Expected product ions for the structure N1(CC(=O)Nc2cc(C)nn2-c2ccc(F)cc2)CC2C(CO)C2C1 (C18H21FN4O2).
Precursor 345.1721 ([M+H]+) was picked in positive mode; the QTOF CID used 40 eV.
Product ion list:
>30% | 126.092
5-30% | 77.039, 79.055, 97.066, 108.081, 192.094, 204.094, 218.073
Ion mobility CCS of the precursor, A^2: 184.8
